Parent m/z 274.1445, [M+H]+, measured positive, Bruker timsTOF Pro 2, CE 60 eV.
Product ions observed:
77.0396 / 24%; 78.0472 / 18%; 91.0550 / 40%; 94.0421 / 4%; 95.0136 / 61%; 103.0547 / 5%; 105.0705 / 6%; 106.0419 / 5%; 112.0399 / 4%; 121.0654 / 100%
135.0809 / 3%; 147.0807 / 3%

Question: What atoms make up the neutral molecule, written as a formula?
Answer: C16H19NO3
Question: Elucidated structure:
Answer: COc1ccc(CC(C)(C)NC(=O)c2ccoc2)cc1
Question: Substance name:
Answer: N-[1-(4-methoxyphenyl)-2-methylpropan-2-yl]furan-3-carboxamide
